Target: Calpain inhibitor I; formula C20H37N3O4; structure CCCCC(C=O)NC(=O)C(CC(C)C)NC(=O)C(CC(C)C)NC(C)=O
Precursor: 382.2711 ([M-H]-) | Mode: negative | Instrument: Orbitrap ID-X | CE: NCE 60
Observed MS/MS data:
(41.998, 1000)
(129.103, 879)
(58.029, 844)
(100.076, 532)
(82.066, 489)
(84.009, 391)
(227.176, 384)
(197.165, 336)
